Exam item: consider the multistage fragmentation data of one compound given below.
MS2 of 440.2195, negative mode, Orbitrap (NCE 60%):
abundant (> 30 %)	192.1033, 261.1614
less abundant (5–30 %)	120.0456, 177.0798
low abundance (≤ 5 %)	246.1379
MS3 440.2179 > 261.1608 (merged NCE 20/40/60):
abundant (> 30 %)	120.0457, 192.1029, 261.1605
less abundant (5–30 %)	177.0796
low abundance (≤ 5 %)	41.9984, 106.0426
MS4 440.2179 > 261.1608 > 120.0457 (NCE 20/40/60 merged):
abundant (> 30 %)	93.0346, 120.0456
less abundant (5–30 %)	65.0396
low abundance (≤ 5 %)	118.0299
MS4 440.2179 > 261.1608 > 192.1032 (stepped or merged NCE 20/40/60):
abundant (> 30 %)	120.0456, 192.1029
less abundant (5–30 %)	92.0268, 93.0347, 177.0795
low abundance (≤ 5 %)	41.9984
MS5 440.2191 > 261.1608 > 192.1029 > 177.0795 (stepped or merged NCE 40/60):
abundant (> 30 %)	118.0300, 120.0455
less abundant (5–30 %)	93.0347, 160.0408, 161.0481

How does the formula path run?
C24H30N3O5- -(C9H9NO3)-> C15H21N2O2- -(C8H15NO)-> C7H6NO-
C24H30N3O5- -(C9H9NO3)-> C15H21N2O2- -(C4H7N)-> C11H14NO2- -(CH3)-> C10H11NO2-
{"adduct": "[M-H]-", "formula": "C24H31N3O5", "name": "N1-(3,5-DIMETHOXYPHENYL)-N3-[(3-METHOXYPHENYL)METHYL]-3-METHYLPIPERIDINE-1,3-DICARBOXAMIDE", "smiles": "CC1(C(=O)NCc2cccc(OC)c2)CCCN(C(=O)Nc2cc(OC)cc(OC)c2)C1"}
